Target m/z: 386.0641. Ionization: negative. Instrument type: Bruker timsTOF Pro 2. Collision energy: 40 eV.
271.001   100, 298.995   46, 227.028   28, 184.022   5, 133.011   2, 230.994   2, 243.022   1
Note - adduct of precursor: [M-H]-. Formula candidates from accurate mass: C18H17N3O3S2 (+0.6 ppm), C17H13N3O8 (+2.9 ppm), C13H12F3N7O2S (-3.0 ppm), C12H19FNO10P (-4.4 ppm); 167 CHNOPSFCl formulas within 10 ppm. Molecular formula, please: C18H17N3O3S2. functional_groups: amide, thioether, benzene ring, morpholine, thiophene, pyrimidine. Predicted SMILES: O=C(CSc1nc(O)c2c(-c3ccccc3)csc2n1)N1CCOCC1. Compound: 2-({4-hydroxy-5-phenylthieno[2,3-d]pyrimidin-2-yl}sulfanyl)-1-(morpholin-4-yl)ethan-1-one.
